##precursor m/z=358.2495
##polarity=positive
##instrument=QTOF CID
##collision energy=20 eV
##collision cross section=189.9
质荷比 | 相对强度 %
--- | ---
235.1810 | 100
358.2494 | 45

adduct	[M+H]+
candidate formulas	C13H33ClFN7O (+0.9 ppm), C21H31N3O2 (+1.7 ppm), C15H33F2N3O4 (-4.7 ppm), C16H29F2N7 (-8.5 ppm), C17H27N9 (+9.2 ppm); 23 CHNOPSFCl formulas within 10 ppm
formula	C21H31N3O2
groups	methoxy; tertiary amine; aniline nitrogen; nitrile; benzene ring; piperidine
smiles	COc1cccc(NC2CCN(CCCC3(C#N)CCOCC3)CC2)c1
